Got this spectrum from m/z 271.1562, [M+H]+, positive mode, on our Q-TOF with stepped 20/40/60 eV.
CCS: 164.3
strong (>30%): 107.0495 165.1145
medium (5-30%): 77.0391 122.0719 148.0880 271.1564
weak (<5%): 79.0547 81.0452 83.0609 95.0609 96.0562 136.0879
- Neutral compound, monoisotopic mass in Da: 270.1481
- Which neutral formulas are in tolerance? C12H19FN4O2 (-1.0 ppm), C7H20ClFN8 (+2.1 ppm), C15H18N4O (+3.2 ppm), C15H26S2 (+4.9 ppm), C14H22O5 (+8.1 ppm); 16 CHNOPSFCl formulas within 10 ppm
- Anyone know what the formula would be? C15H18N4O
- Major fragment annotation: 165.1145 C8H13N4+, 148.0880 C8H10N3+, 122.0719 C6H8N3+, 107.0495 C7H7O+, 77.0391 C6H5+
- Detected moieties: phenol, tertiary amine, benzene ring, piperazine
- Proposed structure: Oc1ccc(CN2CCN(c3cccnn3)CC2)cc1
